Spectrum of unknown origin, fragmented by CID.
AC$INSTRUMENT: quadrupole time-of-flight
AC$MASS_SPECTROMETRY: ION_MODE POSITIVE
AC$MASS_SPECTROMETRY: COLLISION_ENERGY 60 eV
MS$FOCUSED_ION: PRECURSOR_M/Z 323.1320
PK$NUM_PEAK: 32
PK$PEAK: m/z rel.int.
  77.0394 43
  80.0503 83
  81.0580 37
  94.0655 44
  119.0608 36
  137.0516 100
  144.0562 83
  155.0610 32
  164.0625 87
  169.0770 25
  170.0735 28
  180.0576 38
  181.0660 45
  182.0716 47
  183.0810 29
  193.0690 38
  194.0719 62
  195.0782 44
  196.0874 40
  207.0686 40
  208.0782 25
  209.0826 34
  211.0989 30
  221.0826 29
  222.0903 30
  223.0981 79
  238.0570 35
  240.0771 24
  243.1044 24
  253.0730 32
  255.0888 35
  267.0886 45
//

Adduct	[M+H]+
Neutral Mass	322.1241
Precursor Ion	C15H17F2N4O2+
Fragments	267.0886 C14H11N4O2+; 255.0888 C13H11N4O2+; 253.0730 C13H9N4O2+; 243.1044 C13H12FN4+; 240.0771 C13H10N3O2+; 223.0981 C13H11N4+; 209.0826 C12H9N4+; 119.0608 C7H7N2+
Formula	C15H16F2N4O2
Rdbe	9
Groups	carboxylic acid; pyrazole; pyrimidine
Name	2-{2-[3-(difluoromethyl)-1-methyl-1H-pyrazol-4-yl]ethenyl}-4-(propan-2-yl)pyrimidine-5-carboxylic acid
Smiles	CC(C)c1nc(C=Cc2cn(C)nc2C(F)F)ncc1C(=O)O
